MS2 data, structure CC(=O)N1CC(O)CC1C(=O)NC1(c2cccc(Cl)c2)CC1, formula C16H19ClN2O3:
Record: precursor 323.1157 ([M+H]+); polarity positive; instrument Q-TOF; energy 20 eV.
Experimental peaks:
86.0606 Th, 20 = C4H8NO+; 128.0711 Th, 100 = C6H10NO2+; 156.0664 Th, 40 = C7H10NO3+
Collision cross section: 172.2
